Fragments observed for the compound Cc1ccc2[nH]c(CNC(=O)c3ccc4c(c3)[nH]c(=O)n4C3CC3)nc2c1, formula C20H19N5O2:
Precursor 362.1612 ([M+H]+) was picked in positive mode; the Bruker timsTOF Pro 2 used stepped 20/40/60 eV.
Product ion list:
strong (above 30% of base peak): 201.067
medium (5-30%): 130.059 145.076 161.035 173.071 362.162
weak (below 5%): 118.065 131.069 133.040
Ion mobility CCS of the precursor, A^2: 198.1
